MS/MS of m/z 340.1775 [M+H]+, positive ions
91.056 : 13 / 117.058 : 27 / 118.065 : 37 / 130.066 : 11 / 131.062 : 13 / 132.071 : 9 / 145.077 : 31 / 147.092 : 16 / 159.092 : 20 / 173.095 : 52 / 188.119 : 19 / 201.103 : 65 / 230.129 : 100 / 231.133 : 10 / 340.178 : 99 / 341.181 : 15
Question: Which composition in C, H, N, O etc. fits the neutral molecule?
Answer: C18H21N5O2
Question: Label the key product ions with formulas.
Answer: 230.129 C13H16N3O+; 201.103 C12H13N2O+; 118.065 C8H8N+
Question: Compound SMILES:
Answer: O=C1CC(NCc2nc(C3CC3)no2)C(c2cccnc2)N1C1CC1
Question: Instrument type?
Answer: Bruker timsTOF Pro 2
Question: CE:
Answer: stepped 20/40/60 eV
Question: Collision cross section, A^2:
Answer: 182.7
